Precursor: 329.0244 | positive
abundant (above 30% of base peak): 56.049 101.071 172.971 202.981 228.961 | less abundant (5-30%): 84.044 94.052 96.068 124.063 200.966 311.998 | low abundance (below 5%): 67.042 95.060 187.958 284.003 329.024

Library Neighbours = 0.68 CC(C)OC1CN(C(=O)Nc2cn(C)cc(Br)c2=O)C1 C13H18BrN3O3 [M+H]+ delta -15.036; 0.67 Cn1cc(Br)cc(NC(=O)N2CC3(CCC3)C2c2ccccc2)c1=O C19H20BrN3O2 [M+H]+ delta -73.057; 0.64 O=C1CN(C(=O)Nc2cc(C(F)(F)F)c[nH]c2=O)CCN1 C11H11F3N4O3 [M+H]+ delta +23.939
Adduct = [M+H]+
Formula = C11H13BrN4O3
Neutral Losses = H3N (ammonia) to 311.998
Name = 1-{[(5-bromo-1-methyl-2-oxo-1,2-dihydropyridin-3-yl)carbamoyl]amino}cyclopropane-1-carboxamide
Smiles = Cn1cc(Br)cc(NC(=O)NC2(C(N)=O)CC2)c1=O
Instrument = Orbitrap ID-X
Collision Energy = stepped or merged NCE 15/20/60
